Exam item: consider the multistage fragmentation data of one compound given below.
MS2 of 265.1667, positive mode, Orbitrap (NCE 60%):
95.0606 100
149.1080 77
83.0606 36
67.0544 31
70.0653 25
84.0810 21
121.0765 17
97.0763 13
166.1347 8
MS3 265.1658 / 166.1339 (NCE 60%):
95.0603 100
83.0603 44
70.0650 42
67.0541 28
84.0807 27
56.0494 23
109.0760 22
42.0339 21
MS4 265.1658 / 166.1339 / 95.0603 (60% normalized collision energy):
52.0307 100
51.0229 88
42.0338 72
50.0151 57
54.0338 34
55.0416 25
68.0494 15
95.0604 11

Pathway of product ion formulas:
C13H21N4O2+, minus C4H5NO2 gives C9H16N3+, minus C4H9N gives C5H7N2+
Question: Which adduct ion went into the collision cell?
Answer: [M+H]+
Question: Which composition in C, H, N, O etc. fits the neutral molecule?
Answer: C13H20N4O2
Question: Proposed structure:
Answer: CC(=O)NCC(=O)N1CCCCC1c1ccnn1C
